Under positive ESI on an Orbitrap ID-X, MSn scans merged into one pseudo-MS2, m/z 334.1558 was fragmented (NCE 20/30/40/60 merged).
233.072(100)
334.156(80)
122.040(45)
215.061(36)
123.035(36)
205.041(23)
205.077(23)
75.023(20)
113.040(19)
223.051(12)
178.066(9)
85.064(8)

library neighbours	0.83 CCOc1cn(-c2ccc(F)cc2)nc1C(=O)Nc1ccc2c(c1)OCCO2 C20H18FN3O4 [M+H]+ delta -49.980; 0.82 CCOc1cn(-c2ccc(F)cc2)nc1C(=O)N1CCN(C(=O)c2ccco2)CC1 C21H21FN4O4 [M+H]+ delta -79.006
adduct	[M+H]+
candidate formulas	C15H22F3N3S (-0.4 ppm), C14H25Cl2N5 (-0.5 ppm), C17H20FN3O3 (-1.0 ppm), C19H24ClNO2 (-3.1 ppm); 25 CHNOPSFCl formulas within 5 ppm
formula	C17H20FN3O3
fragments	233.072 C12H10FN2O2+, 215.061 C12H8FN2O+, 205.041 C10H6FN2O2+
rdbe	9
smiles	CCOc1cn(-c2ccc(F)cc2)nc1C(=O)NCC1CCCO1
